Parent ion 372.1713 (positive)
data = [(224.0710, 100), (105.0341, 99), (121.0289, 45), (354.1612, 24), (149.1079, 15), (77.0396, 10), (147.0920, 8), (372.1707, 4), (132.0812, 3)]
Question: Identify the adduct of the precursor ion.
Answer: [M+H]+
Question: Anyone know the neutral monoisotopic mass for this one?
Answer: 371.1634
Question: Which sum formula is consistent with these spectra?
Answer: C23H21N3O2
Question: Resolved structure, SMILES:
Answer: O=C(Nc1ccc(C(=O)N2CCCC2c2cccnc2)cc1)c1ccccc1
Question: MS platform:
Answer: Bruker timsTOF Pro 2
Question: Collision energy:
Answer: 40 eV
Question: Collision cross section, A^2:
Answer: 188.5
